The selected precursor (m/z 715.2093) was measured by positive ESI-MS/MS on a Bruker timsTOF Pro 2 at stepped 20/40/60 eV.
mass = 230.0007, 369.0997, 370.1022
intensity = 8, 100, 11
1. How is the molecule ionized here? [2M+Na]+
2. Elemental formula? C16H18N4O3S
